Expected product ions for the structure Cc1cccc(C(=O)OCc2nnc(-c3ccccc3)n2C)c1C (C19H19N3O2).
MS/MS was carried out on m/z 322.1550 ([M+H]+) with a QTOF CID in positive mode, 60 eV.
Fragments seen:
DOMINANT, above 30% of base peak: 172.088,118.066,105.071 | INTERMEDIATE, 5-30%: 77.039,103.055,133.066,79.055,104.052,190.098 | MINOR, below 5%: 131.061,91.055,116.050
